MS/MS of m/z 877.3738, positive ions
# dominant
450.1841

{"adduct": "[2M+Na]+", "formula": "C23H29N3O3S", "instrument": "Bruker timsTOF Pro 2", "collision_energy": "40 eV", "ccs": "286.1"}
